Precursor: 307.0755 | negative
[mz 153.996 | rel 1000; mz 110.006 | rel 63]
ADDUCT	[M-H]-
FORMULA	C14H16N2O4S
FRAGMENTS	110.006 C5H4NS-
RDBE	8
SMILES	c1ccc(C(=O)O)c(SC2CC(=O)N(CCCC)C2=O)n1
INSTRUMENT	Orbitrap ID-X
COLLISION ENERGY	NCE 20
